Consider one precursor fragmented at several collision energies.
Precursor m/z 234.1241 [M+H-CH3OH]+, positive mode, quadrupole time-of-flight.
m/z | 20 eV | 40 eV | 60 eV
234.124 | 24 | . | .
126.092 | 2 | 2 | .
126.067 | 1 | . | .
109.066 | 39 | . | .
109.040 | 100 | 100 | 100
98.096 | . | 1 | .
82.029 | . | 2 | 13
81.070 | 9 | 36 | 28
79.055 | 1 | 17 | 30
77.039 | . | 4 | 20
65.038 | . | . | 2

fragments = 109.066 C7H9O+, 109.040 C5H5N2O+, 82.029 C4H4NO+, 81.070 C6H9+, 79.055 C6H7+, 77.039 C6H5+
formula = C13H19N3O3
smiles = COC(=O)C1CCCCC1NC(=O)c1cn[nH]c1C
